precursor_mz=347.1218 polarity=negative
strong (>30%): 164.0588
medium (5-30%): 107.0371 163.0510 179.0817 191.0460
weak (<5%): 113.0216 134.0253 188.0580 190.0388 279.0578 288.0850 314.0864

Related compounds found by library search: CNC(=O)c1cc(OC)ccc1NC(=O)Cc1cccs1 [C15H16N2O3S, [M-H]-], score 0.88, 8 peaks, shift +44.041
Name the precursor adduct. [M-H]-
Which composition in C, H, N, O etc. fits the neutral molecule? C18H18F2N2O3
Peak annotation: 314.0864 C17H12F2N2O2-; 191.0460 C9H7N2O3-; 179.0817 C9H11N2O2-; 164.0588 C8H8N2O2-; 163.0510 C8H7N2O2-
Which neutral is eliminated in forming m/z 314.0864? CH5O
Which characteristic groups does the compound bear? amide; methoxy; benzene ring; aryl fluoride
Q: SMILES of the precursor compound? CNC(=O)c1cc(OC)ccc1NC(=O)CCc1cc(F)ccc1F
Instrument: Bruker timsTOF Pro 2
Collision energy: 40 eV
Collision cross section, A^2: 192.0
